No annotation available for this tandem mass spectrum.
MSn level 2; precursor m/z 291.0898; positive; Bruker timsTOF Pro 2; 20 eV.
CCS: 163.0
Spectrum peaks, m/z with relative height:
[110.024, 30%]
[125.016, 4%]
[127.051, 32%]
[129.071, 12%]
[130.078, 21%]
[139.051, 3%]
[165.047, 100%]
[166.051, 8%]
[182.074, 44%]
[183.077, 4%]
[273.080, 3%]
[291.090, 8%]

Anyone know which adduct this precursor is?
[M+H]+
Calculate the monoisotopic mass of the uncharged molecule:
290.0822
Precursor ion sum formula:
C15H16ClN2O2+
Major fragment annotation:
182.074 C10H13ClN+, 165.047 C10H10Cl+, 130.078 C10H10+, 127.051 C5H7N2O2+, 110.024 C5H4NO2+
How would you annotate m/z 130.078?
C10H10+
From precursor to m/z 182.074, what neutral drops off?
C5H3NO2
Signature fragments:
125.016 = chlorobenzyl
Chemical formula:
C15H15ClN2O2
How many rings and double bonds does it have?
9
Present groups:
amide, benzene ring, aryl chloride
SMILES:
c1ccc(C2(CNC(=O)Cc3ccon3)CC2)c(Cl)c1
